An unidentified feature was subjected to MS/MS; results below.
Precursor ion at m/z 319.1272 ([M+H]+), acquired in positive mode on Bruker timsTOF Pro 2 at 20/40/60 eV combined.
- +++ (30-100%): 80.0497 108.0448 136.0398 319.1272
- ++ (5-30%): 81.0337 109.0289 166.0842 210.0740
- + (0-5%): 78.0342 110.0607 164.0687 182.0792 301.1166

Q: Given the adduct [M+H]+, what is the neutral mass? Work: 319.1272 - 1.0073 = 318.1199 Da.
55 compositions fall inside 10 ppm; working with C14H17F3N2O3 (+2.5 ppm; RDBE 6).
Fragment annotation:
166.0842 C7H11F3N+, loss of C7H7NO3
136.0398 C7H6NO2+, loss of C7H12F3NO
108.0448 C6H6NO+, loss of C8H12F3NO2
81.0337 C5H5O+, loss of C9H13F3N2O2
80.0497 C5H6N+, loss of C9H12F3NO3
Structural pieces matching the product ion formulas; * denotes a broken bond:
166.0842 *CC1CN(*)CCC1C(F)(F)F
136.0398 *C(=O)c1ocnc1C1CC1
108.0448 *c1ocnc1C1CC1
Identified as O=C(c1ocnc1C1CC1)N1CCC(C(F)(F)F)C(CO)C1 (molecular formula C14H17F3N2O3).
